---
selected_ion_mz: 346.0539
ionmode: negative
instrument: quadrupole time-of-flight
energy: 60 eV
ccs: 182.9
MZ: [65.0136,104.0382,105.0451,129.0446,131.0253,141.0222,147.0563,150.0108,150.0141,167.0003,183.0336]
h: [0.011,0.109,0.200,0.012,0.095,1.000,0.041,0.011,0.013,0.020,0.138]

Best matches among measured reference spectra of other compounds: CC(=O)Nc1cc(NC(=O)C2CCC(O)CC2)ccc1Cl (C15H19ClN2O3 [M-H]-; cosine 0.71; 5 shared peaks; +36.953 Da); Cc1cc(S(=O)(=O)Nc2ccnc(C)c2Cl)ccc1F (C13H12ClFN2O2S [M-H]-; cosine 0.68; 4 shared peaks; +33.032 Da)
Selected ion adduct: [M-H]-
Formula: C15H14ClN5OS
Q: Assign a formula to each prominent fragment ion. 183.0336 C8H8ClN2O-; 147.0563 C8H7N2O-; 141.0222 C6H6ClN2-; 131.0253 C7H3N2O-; 105.0451 C6H5N2-; 104.0382 C6H4N2-
Molecular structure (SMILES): CC(=O)Nc1ccc(Cl)c(NCc2nc(-c3cccs3)n[nH]2)c1
